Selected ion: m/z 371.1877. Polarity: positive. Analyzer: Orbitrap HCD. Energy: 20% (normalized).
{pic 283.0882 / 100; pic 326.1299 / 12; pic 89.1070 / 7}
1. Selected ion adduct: [M+H]+
2. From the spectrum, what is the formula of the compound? C20H23FN4O2
3. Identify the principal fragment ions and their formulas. 326.1299 C18H17FN3O2+, 283.0882 C16H12FN2O2+, 89.1070 C4H13N2+
4. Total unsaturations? 11
5. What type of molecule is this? Indoles and derivatives / Indolines
6. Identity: N-Desethyl Sunitinib
7. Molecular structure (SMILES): CCNCCNC(=O)c1c(C)[nH]c(C=C2C(=O)Nc3ccc(F)cc32)c1C
